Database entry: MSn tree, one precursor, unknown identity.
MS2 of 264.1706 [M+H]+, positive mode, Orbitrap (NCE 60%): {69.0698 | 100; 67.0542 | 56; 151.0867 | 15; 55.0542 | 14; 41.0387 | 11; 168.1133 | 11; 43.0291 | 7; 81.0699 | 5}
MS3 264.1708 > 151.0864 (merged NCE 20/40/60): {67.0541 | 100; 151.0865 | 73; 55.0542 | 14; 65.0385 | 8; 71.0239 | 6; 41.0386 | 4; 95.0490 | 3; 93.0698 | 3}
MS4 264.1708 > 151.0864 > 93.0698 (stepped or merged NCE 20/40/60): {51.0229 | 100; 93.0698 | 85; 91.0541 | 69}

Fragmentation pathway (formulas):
C14H22N3O2+ -(C6H11NO)-> C8H11N2O+ -(CH2N2O)-> C7H9+
- Which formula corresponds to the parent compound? C14H21N3O2
- Structure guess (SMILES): O=C(Nc1nnc(CC2CCCC2)o1)C1CCCC1
